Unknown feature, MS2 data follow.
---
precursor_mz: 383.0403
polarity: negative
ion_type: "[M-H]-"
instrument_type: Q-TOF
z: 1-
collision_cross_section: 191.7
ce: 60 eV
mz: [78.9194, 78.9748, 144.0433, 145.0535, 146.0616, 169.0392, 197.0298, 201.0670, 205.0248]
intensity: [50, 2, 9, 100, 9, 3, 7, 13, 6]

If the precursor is [M-H]-, then M = 383.0403 + 1.0073 = 384.0476 Da.
The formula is C19H17BrN2O2 (+0.6 ppm, RDBE 12).
Fragment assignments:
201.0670 C11H9N2O2-, loss of C8H7Br
169.0392 C10H5N2O-, loss of C9H11BrO
146.0616 C9H8NO-, loss of C10H8BrNO
145.0535 C9H7NO-, loss of C10H9BrNO
78.9194 Br-, loss of C19H16N2O2; bromide
Fragments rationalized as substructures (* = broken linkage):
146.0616 *c1ccc2c(c1)CCC(=O)N2
145.0535 *c1ccc2c(c1)CCC(=O)N2
Structure: c1(C(=O)N2CCc3c(Br)cccc3C2)ccc2c(c1)CCC(=O)N2 (C19H17BrN2O2).
